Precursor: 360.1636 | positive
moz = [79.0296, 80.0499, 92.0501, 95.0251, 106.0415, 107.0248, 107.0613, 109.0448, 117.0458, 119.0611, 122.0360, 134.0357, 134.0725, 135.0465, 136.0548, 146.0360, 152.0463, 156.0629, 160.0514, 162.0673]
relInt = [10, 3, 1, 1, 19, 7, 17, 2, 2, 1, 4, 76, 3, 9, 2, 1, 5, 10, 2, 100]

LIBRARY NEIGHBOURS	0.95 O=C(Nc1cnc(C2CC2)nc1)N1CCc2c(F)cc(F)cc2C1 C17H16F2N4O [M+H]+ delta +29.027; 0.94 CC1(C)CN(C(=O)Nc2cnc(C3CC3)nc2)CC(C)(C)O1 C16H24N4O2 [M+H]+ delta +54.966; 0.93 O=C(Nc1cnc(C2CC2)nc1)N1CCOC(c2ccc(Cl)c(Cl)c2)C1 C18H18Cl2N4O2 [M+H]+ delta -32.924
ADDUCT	[M+H]+
FORMULA	C18H19F2N5O
FRAGMENTS	162.0673 C8H8N3O+, 156.0629 C8H8F2N+, 134.0357 C6H4N3O+, 107.0248 C5H3N2O+, 79.0296 C4H3N2+
DIAGNOSTIC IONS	109.0448 = fluorobenzyl
GROUPS	aniline nitrogen, urea, benzene ring, piperazine, pyrimidine, aryl fluoride
SMILES	N1(c2cc(F)ccc2F)CCN(C(=O)Nc2cnc(C3CC3)nc2)CC1
INSTRUMENT	Bruker timsTOF Pro 2
COLLISION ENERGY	60 eV
CCS	194.8
